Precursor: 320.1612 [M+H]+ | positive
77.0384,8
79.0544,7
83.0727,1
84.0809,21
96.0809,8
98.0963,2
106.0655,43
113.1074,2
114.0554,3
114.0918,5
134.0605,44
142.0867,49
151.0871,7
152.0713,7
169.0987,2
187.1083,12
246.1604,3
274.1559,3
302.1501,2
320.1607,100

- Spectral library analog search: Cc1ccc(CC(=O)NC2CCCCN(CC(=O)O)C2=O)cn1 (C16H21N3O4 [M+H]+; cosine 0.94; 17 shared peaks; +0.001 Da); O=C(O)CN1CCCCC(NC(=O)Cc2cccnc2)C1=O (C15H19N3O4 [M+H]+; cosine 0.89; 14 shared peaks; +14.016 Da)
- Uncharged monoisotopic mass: 319.1532
- Candidate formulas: C9H21N9O2S (+0.1 ppm), C16H21N3O4 (+2.2 ppm), C12H25F3NO3P (+4.7 ppm), C10H23F2N3O6 (-4.9 ppm); 31 CHNOPSFCl formulas within 10 ppm
- What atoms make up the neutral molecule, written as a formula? C16H21N3O4
- Fragment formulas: 142.0867 C7H12NO2+; 134.0605 C8H8NO+; 106.0655 C7H8N+
- Structural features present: carboxylic acid; amide; lactam; pyridine
- SMILES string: Cc1ccncc1CC(=O)NC1CCCCN(CC(=O)O)C1=O
- Library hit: 2-{3-[2-(4-methylpyridin-3-yl)acetamido]-2-oxoazepan-1-yl}acetic acid
- Instrument: Bruker timsTOF Pro 2
- Which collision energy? stepped 20/40/60 eV
- Collision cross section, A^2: 170.8
